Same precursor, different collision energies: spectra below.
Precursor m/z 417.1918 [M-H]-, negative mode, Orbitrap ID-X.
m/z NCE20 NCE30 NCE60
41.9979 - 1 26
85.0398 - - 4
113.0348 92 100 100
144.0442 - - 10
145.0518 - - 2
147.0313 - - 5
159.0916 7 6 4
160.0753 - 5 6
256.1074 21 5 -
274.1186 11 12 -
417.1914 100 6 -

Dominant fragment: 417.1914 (C24H25N4O3-) at low energy, 113.0348 (C4H5N2O2-) at high energy.
What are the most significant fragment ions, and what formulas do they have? 274.1186 C14H16N3O3-; 256.1074 C14H14N3O2-; 113.0348 C4H5N2O2-; 41.9979 CNO-
Which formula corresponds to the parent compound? C24H26N4O3
Structure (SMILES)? COc1ccc2c(c1)cc(C(=O)NC(C)C(=O)NCCc1c[nH]c3ccccc13)n2C
